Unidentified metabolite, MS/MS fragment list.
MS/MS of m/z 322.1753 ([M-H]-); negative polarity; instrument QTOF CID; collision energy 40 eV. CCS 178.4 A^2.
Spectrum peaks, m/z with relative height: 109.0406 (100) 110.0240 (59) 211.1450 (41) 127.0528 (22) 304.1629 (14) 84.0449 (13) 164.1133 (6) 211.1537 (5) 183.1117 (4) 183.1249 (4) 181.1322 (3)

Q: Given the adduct [M-H]-, what is the neutral mass? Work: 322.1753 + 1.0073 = 323.1826 Da.
Of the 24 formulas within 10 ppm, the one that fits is C16H25N3O4 (-6.0 ppm, RDBE 6).
Explaining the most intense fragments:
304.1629 C16H22N3O3-, loss of water (H2O)
183.1249 C10H17NO2-, loss of C6H7N2O2
183.1117 C9H15N2O2-, loss of C7H9NO2
181.1322 C10H17N2O-, loss of C6H7NO3
110.0240 C5H4NO2-, loss of C11H20N2O2
109.0406 C5H5N2O-, loss of C11H19NO3
84.0449 C4H6NO-, loss of C12H18N2O3
Output: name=rac-(1R,2S)-N1-[2-(1-{[(oxolan-2-yl)formamido]methyl}cyclopropyl)ethyl]cyclopropane-1,2-dicarboxamide; formula=C16H25N3O4; smiles=NC(=O)C1CC1C(=O)NCCC1(CNC(=O)C2CCCO2)CC1
